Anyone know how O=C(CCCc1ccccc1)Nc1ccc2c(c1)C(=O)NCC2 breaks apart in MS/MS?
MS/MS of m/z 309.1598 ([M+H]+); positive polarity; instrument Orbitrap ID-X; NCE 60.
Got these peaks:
+++ (over 30%) | 120.0805 [C8H10N+], 91.0539 [C7H7+]
++ (5 to 30%) | 163.0865 [C9H11N2O+], 147.0802 [C10H11O+], 129.0696 [C10H9+]
+ (up to 5%) | 132.0441 [C8H6NO+], 118.0649 [C8H8N+]
